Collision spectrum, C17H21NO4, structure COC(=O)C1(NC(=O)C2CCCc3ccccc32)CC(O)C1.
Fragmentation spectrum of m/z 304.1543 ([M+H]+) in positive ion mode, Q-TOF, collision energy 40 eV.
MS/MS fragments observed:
86.0598|0.086  91.0543|0.125  116.0618|0.032  129.0704|0.027  131.0860|1.000
146.0819|0.038
